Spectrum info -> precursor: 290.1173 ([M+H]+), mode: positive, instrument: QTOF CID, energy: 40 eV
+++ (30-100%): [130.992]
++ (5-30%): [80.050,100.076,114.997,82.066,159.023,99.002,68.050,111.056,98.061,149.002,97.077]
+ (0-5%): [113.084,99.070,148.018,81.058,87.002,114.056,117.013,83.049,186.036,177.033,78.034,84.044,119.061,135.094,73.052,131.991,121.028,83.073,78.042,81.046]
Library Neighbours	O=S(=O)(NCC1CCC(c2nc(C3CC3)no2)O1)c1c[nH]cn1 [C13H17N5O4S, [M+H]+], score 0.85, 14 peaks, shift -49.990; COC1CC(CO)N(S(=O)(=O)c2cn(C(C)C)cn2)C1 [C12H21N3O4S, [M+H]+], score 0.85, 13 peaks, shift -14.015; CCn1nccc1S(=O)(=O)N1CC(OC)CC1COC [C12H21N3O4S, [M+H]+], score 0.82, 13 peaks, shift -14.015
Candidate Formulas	C11H19N3O4S (+1.4 ppm), C10H21ClFNO5 (+2.7 ppm), C9H21FNO6P (+3.4 ppm), C13H21Cl2N3 (-4.3 ppm); 37 CHNOPSFCl formulas within 10 ppm
Formula	C11H19N3O4S
Groups	alcohol; methoxy; sulfonamide; pyrrolidine; pyrazole
Smiles	CCn1nccc1S(=O)(=O)N1CC(OC)CC1CO
